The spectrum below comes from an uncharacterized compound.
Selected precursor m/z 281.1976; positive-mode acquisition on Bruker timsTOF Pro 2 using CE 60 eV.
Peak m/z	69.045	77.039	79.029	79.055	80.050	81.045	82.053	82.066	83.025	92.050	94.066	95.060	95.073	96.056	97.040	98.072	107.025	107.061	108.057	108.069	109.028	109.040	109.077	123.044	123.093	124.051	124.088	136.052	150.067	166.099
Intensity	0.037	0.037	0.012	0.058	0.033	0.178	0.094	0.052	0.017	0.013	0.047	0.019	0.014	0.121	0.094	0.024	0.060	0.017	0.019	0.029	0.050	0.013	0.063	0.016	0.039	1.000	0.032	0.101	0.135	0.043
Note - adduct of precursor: [M+H]+
Predicted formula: C14H24N4O2
Which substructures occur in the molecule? alcohol, urea, pyrazole
Molecular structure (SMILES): CC(C)c1nn(C)cc1NC(=O)NC1CC(CCO)C1
